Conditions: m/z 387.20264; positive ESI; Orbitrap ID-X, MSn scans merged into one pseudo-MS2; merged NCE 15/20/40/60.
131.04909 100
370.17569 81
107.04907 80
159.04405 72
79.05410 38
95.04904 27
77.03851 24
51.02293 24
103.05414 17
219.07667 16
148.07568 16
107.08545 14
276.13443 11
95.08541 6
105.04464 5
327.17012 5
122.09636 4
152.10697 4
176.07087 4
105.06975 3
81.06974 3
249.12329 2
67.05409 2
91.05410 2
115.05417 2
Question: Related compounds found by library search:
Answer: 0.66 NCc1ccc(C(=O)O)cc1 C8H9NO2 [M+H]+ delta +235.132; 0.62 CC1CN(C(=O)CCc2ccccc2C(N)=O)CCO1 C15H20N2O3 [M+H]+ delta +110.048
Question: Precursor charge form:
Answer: [M+NH4]+
Question: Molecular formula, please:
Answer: C20H23N3O4
Question: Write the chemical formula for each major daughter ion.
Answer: 370.17569 C20H24N3O4+, 159.04405 C10H7O2+, 131.04909 C9H7O+, 107.04907 C7H7O+, 95.04904 C6H7O+, 79.05410 C6H7+, 77.03851 C6H5+, 51.02293 C4H3+
Question: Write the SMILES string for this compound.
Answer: C1COCCC1(C#N)CCCN1C(=O)NC2(CCOc3ccccc32)C1=O
